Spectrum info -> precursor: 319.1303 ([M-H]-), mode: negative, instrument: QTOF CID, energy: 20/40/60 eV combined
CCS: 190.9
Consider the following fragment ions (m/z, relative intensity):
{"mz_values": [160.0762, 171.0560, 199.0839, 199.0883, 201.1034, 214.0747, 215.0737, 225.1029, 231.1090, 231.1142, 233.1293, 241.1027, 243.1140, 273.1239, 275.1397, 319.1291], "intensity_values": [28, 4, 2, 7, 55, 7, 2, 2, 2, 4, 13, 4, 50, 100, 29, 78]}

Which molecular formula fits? C16H20N2O5. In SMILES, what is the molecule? COCCN(CC(=O)O)C(=O)c1ccc2c(c1)CCN2C(C)=O.
